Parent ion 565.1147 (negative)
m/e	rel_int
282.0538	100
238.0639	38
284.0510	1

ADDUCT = [2M-H]-
FORMULA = C13H14ClNO4
FRAGMENTS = 282.0538 C13H13ClNO4-; 238.0639 C12H13ClNO2-
GROUPS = carboxylic acid; amide; benzene ring; aryl chloride
SMILES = O=C(CC1CCOC1)Nc1ccc(Cl)c(C(=O)O)c1
NAME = 2-chloro-5-[2-(oxolan-3-yl)acetamido]benzoic acid
INSTRUMENT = Bruker timsTOF Pro 2
COLLISION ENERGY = 20 eV
CCS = 231.9
